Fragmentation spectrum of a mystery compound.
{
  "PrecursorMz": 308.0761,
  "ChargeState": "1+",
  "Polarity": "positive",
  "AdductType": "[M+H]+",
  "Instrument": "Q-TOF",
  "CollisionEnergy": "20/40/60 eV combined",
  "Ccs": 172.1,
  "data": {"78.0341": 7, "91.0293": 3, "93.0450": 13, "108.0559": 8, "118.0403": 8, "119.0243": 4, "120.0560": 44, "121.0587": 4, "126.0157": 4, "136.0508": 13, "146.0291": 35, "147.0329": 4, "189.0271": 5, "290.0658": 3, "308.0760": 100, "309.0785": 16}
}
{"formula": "C13H8F3N5O", "smiles": "O=C(Nc1cc(C(F)(F)F)ccn1)c1ccc2nncn2c1"}
